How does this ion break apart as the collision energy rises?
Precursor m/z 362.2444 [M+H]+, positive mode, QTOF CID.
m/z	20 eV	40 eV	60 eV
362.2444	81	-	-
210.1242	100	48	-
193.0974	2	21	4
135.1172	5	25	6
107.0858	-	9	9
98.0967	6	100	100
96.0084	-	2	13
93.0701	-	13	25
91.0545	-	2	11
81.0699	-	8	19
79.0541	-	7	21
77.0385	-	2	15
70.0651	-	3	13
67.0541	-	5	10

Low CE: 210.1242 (C10H16N3O2+) most intense. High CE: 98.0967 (C6H12N+) most intense.
formula	C20H31N3O3
smiles	C(CCC1CCCCC1)C(=O)N1CCCC(NC(=O)c2ccon2)C1C
